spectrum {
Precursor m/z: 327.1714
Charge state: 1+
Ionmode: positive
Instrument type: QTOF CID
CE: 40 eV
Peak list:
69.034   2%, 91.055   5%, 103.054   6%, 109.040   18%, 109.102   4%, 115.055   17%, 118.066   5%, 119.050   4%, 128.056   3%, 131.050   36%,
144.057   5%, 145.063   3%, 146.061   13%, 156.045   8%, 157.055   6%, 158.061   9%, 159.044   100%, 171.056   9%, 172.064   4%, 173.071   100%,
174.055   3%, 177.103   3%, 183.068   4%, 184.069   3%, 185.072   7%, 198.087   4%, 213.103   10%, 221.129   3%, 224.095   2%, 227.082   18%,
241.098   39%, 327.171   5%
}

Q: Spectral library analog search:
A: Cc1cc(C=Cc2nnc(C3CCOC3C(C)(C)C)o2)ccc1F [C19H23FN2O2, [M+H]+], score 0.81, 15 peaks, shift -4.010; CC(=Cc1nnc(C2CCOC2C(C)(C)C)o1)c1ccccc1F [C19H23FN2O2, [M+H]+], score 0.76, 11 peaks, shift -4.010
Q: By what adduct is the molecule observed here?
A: [M+H]+
Q: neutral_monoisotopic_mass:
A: 326.1630
Q: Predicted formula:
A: C19H22N2O3
Q: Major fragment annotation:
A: 241.098 C14H13N2O2+, 173.071 C10H9N2O+, 131.050 C9H7O+
Q: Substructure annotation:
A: benzene ring
Q: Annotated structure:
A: CC(C)(C)C1OCCC1c1nnc(C2=Cc3ccccc3OC2)o1
Q: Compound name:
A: 2-[(2S,3S)-2-tert-butyloxolan-3-yl]-5-(2H-chromen-3-yl)-1,3,4-oxadiazole
